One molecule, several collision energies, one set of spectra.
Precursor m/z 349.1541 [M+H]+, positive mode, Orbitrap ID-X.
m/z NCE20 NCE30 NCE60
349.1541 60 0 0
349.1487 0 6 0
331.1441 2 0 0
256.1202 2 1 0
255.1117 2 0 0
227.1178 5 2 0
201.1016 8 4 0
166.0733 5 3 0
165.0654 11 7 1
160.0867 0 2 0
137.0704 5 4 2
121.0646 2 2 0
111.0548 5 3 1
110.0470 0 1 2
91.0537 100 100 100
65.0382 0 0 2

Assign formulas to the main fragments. 165.0654 C8H9N2O2+; 91.0537 C7H7+. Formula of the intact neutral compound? C21H20N2O3. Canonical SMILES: CC(Oc1ccccc1)C(=O)Nc1ncccc1OCc1ccccc1. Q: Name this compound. N-[3-(benzyloxy)-2-pyridinyl]-2-phenoxypropanamide.
